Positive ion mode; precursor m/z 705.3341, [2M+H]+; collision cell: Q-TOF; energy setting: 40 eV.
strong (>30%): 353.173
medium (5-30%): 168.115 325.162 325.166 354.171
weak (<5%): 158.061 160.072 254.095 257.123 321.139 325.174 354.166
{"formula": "C18H20N6O2", "smiles": "COC1CC(c2ncc[nH]2)N(C(=O)c2cn(-c3ccccc3C)nn2)C1"}
